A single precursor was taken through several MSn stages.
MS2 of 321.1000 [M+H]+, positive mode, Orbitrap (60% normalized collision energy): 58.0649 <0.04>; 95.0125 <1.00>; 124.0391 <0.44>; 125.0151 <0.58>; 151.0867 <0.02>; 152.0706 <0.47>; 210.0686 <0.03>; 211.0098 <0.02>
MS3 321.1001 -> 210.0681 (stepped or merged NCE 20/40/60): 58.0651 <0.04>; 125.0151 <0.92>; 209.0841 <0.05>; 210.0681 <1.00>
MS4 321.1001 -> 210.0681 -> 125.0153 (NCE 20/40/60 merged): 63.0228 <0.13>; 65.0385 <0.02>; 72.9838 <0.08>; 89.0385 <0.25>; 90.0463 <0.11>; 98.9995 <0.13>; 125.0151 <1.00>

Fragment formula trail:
C16H18ClN2O3+ -(C5H5NO2)-> C11H13ClNO+ -(C4H7NO)-> C7H6Cl+
- Formula: C16H17ClN2O3
- Enter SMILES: O=C(Cc1ccc(Cl)cc1)NCCCNC(=O)c1ccco1
